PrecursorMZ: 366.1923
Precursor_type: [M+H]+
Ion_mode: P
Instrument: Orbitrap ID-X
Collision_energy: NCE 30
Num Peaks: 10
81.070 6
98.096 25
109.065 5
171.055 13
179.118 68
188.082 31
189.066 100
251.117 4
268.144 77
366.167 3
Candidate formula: C20H23N5O2
Identify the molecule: N-[1-(3-ETHYL-1,2,4-OXADIAZOL-5-YL)CYCLOHEXYL]-3-PHENYL-1H-PYRAZOLE-5-CARBOXAMIDE
Can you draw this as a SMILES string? CCc1noc(C2(NC(=O)c3cc(-c4ccccc4)n[nH]3)CCCCC2)n1
